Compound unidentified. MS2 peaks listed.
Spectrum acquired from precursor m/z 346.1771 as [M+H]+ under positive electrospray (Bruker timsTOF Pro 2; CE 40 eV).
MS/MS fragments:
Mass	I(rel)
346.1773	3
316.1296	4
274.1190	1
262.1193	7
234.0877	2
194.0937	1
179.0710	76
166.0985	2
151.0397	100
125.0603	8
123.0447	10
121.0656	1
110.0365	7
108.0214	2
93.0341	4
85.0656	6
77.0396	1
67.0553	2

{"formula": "C18H23N3O4", "smiles": "CCOc1ccc(C(=O)Nc2cnn(CC3CCCO3)c2)cc1OC"}
